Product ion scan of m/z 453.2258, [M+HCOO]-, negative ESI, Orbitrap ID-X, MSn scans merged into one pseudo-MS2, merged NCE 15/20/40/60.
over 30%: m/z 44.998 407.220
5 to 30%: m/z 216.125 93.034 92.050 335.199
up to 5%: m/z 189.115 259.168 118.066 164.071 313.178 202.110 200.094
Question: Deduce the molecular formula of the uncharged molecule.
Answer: C22H28N6O2
Question: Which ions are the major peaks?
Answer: 407.220 C22H27N6O2-, 335.199 C19H23N6-, 216.125 C11H14N5-, 93.034 C6H5O-, 92.050 C6H6N-
Question: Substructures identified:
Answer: amide, benzene ring, piperazine, pyrimidine
Question: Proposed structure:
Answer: n12c(CCC)cc(N3CCN(C(=O)C(C)Oc4ccccc4)CC3)nc1nnc2C
Question: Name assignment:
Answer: 1-(4-{3-METHYL-5-PROPYL-[1,2,4]TRIAZOLO[4,3-A]PYRIMIDIN-7-YL}PIPERAZIN-1-YL)-2-PHENOXYPROPAN-1-ONE
